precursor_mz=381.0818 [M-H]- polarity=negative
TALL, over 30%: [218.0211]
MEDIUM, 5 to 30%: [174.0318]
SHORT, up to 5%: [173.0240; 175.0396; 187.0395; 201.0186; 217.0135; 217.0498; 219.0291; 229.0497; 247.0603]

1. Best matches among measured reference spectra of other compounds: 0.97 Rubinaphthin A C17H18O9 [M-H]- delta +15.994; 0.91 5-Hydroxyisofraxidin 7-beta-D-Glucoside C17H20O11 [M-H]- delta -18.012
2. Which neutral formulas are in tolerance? C12H18ClF2N6O2P (+1.4 ppm), C10H19Cl2F3N6O2 (-2.1 ppm), C17H18O10 (-2.4 ppm); 94 CHNOPSFCl formulas within 5 ppm
3. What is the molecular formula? C17H18O10
4. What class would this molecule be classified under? Organic oxygen compounds > Organooxygen compounds > Carbohydrates and carbohydrate conjugates
5. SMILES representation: O=C(O)c1cc(O)c2cccc(O)c2c1OC1OC(CO)C(O)C(O)C1O
6. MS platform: Orbitrap ID-X
7. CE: NCE 30%
